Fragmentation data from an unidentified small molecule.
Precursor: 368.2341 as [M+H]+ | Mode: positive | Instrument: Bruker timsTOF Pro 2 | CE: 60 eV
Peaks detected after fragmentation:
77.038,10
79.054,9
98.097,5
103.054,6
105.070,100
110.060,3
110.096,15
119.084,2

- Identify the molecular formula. C22H29N3O2
- Assigned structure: Cc1ccccc1CNC(=O)C(C)N1CCC(Oc2ccncc2C)CC1
- Give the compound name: N-[(2-methylphenyl)methyl]-2-{4-[(3-methylpyridin-4-yl)oxy]piperidin-1-yl}propanamide
